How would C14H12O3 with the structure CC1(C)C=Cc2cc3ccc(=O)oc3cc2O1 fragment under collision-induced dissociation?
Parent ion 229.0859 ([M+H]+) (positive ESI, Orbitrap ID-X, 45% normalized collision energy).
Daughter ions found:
less abundant:
201.091 [C13H13O2+], 186.067 [C12H10O2+], 185.060 [C12H9O2+], 183.080 [C13H11O+], 173.096, 170.073 [C12H10O+], 158.072 [C11H10O+], 155.085 [C12H11+], 145.101, 145.064 [C10H9O+], 131.049
abundant:
229.086 [C14H13O3+], 214.063 [C13H10O3+], 213.055 [C13H9O3+], 211.076 [C14H11O2+]
